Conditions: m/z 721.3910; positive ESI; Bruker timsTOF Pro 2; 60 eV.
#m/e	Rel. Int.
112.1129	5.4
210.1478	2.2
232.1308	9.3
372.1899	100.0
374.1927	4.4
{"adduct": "[2M+Na]+", "neutral_mass": "349.2002", "formula": "C18H27N3O4", "precursor_ion": "C36H54N6NaO8+", "smiles": "O=C(NC1(c2noc(C3CCOC3)n2)CCCCCC1)C1CCCO1"}
